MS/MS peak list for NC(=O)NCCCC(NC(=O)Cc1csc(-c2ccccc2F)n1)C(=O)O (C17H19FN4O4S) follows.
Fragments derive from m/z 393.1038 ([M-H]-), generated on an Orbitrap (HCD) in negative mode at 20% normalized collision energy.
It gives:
strong (>30%): 131.0815 [C5H11N2O2-] 174.0870 [C6H12N3O3-] 350.0956 [C16H17FN3O3S-]
medium (5-30%): 393.1016 [C17H18FN4O4S-]
weak (<5%): 157.0606 [C6H9N2O3-] 376.0750 [C17H15FN3O4S-]
